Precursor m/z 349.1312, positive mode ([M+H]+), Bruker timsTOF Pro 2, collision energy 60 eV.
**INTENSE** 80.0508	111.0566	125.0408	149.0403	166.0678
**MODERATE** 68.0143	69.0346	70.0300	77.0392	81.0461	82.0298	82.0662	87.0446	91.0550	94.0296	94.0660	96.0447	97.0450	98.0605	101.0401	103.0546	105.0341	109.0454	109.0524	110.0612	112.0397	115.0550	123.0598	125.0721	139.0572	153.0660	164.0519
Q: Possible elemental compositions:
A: C16H17FN4O4 (+1.6 ppm), C11H23F3N4OS2 (-7.5 ppm), C11H24O12 (-8.2 ppm); 88 CHNOPSFCl formulas within 10 ppm
Q: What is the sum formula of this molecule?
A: C16H17FN4O4
Q: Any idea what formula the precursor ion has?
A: C16H18FN4O4+
Q: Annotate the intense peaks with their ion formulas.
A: 166.0678 C9H9FNO+, 149.0403 C9H6FO+, 125.0408 C7H6FO+, 123.0598 C8H8F+, 109.0454 C7H6F+, 103.0546 C8H7+, 87.0446 C4H7O2+, 70.0300 C3H4NO+
Q: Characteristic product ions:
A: 109.0454 = fluorobenzyl
Q: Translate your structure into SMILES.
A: c1cc(F)c2c(c1)CN(C(=O)c1cn(C3COCC3O)nn1)CCO2
